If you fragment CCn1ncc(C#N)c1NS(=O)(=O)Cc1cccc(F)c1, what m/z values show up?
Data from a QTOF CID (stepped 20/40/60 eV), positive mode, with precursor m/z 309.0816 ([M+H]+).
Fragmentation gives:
{"MZ": [83.029,109.045,209.997,245.121], "int": [15,100,2,45]}
Collision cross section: 166.3
